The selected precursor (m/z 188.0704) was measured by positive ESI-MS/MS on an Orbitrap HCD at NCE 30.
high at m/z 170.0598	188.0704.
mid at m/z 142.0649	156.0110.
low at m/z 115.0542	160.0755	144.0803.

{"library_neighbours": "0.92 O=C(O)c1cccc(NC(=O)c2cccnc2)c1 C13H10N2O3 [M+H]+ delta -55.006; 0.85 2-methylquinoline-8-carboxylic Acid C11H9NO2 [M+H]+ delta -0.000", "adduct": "[M+H]+", "candidate_formulas": "C11H9NO2 (-1.1 ppm), C6H10ClN5 (+3.5 ppm)", "formula": "C11H9NO2", "name": "2-(QUINOLIN-3-YL)ACETIC ACID", "smiles": "O=C(O)Cc1cnc2ccccc2c1"}
